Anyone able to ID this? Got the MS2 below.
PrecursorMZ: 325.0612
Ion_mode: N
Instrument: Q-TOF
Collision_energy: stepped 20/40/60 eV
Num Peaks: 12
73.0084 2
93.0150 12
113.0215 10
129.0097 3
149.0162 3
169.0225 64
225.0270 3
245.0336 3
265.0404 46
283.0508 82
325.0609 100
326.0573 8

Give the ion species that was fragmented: [M-H]-. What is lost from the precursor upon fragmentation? C2H2O (ketene) to 283.0508. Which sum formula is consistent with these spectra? C15H10F4N2O2. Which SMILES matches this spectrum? c1c(F)cc(C(=O)Nc2cc(F)c(F)cc2NC(C)=O)cc1F.
